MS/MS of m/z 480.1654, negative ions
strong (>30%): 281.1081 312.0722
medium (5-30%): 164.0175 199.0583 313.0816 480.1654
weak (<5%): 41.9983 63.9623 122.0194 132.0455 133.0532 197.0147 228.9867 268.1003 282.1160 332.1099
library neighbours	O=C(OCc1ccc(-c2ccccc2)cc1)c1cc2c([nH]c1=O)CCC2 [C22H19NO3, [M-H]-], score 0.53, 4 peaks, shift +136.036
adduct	[M-H]-
formula	C27H31NO3S2
fragments	312.0722 C14H18NO3S2-; 281.1081 C14H19NO3S-; 199.0583 C13H11S-
diagnostic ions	41.9983 = cyanate
smiles	CCCCCCS(=O)(=O)NC(=O)c1ccc(CSCc2ccc(-c3ccccc3)cc2)cc1
instrument	Orbitrap ID-X
collision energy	NCE 45
